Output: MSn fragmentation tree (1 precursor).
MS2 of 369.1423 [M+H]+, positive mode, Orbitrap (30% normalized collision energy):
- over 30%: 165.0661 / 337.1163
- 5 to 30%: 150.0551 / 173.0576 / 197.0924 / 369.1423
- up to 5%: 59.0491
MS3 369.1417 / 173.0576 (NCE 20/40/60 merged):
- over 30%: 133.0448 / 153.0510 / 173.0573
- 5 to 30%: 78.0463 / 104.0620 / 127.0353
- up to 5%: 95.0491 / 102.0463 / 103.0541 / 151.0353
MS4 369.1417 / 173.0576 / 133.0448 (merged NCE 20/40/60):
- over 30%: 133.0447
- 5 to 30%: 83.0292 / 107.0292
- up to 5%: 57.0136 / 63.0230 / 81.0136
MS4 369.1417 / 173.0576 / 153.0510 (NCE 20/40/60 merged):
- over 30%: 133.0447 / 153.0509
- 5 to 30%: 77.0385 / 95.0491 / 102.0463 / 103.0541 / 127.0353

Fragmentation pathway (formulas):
C18H20F3N2O3+, minus C9H12N2O3 gives C9H8F3+, minus F2H2 gives C9H6F+
C18H20F3N2O3+, minus C9H12N2O3 gives C9H8F3+, minus FH gives C9H7F2+
Formula	C18H19F3N2O3
Smiles	COCCn1cc(C(=O)NC(C)c2cccc(C(F)(F)F)c2)ccc1=O
